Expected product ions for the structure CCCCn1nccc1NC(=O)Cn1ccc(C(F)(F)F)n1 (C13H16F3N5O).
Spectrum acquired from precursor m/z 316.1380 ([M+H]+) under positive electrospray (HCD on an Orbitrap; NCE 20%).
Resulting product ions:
strong (>30%): 316.1381 260.0755
medium (5-30%): 242.0649 240.0694 238.0737 124.0506 84.0556
weak (<5%): 152.1183 149.0324 96.0557
